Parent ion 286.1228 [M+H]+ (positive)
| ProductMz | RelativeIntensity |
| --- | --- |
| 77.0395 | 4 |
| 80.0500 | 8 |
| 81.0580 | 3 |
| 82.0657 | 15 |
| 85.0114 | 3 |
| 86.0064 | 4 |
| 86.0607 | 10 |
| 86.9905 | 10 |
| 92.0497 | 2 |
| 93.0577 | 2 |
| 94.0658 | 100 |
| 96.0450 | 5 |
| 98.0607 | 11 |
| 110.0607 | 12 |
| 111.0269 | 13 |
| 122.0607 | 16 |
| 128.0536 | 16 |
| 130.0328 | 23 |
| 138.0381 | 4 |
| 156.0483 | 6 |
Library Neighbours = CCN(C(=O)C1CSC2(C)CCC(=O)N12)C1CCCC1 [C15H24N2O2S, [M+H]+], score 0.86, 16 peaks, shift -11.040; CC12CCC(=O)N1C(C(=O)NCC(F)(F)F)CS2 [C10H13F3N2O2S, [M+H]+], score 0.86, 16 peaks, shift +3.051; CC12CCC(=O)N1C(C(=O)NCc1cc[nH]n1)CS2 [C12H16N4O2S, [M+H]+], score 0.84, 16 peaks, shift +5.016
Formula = C12H19N3O3S
Fragments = 130.0328 C5H8NOS+; 128.0536 C6H10NS+; 122.0607 C7H8NO+; 111.0269 C6H7S+; 110.0607 C6H8NO+; 98.0607 C5H8NO+; 94.0658 C6H8N+; 82.0657 C5H8N+
Smiles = CC(=O)NCCNC(=O)C1CSC2(C)CCC(=O)N12
Instrument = Bruker timsTOF Pro 2
Collision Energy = 60 eV
Ccs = 161.4
